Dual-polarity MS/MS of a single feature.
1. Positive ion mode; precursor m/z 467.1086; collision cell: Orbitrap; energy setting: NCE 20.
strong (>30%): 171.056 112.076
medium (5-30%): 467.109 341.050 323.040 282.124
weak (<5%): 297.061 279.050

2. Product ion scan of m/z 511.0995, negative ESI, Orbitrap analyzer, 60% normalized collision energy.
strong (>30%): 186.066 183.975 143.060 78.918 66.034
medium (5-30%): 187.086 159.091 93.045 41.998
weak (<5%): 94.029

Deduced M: 466.1013 from 467.1086 as [M+H]+; 466.1013 from 511.0995 as [M+HCOO]-.
FORMULA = C23H23BrN4O2
FRAGMENTS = from the [M+HCOO]- precursor, 41.998 CNO-
NAME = N-(4-BROMO-2-METHYLPHENYL)-1-[1-(PYRIDIN-3-YL)-1H-PYRROLE-2-CARBONYL]PIPERIDINE-4-CARBOXAMIDE
SMILES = Cc1cc(Br)ccc1NC(=O)C1CCN(C(=O)c2cccn2-c2cccnc2)CC1
